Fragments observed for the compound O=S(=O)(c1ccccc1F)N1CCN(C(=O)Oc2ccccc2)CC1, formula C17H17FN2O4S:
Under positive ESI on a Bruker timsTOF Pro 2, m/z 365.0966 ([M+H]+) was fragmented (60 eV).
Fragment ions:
74.0156 : 8
75.0234 : 16
83.0293 : 3
95.0295 : 100
111.0243 : 5
113.0714 : 2
115.0019 : 3
123.0360 : 9
142.9971 : 2
158.9918 : 8
CCS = 178.7
